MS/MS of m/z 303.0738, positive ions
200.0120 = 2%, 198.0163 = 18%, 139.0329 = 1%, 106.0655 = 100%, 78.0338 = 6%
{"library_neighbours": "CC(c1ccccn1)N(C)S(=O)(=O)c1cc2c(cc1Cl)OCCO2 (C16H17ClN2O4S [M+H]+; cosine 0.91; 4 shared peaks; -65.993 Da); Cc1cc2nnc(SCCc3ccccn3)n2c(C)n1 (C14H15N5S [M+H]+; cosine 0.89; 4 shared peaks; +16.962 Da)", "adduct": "[M+H]+", "neutral_mass": "302.0660", "formula": "C14H14N4S2", "smiles": "Cn1c(SCCc2ccccn2)nnc1-c1cccs1", "name": "2-(2-{[4-methyl-5-(thiophen-2-yl)-4H-1,2,4-triazol-3-yl]sulfanyl}ethyl)pyridine", "instrument": "Bruker timsTOF Pro 2", "collision_energy": "40 eV", "ccs": "167.8"}
